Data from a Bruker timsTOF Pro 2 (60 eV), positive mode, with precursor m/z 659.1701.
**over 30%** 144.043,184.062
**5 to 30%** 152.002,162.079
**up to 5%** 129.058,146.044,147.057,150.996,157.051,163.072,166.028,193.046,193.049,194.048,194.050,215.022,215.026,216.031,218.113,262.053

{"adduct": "[2M+Na]+", "formula": "C13H14N6O2S", "fragments": "157.051 C8H5N4+", "smiles": "COc1ccc(C)cc1-n1nnnc1SCc1nnc(C)o1"}
